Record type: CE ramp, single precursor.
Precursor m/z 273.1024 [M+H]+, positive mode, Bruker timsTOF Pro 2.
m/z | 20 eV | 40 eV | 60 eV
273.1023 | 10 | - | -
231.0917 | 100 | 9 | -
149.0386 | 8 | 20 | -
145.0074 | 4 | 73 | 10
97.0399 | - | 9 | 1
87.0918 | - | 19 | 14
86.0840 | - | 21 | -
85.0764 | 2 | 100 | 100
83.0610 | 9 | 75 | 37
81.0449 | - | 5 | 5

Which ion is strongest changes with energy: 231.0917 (C8H15N4O2S+) at the low end, 85.0764 (C4H9N2+) at the high end.
Formula: C10H16N4O3S
Smiles: CC(=O)N1CCN(S(=O)(=O)c2cn[nH]c2C)CC1
Name: 1-{4-[(5-methyl-1H-pyrazol-4-yl)sulfonyl]piperazin-1-yl}ethan-1-one
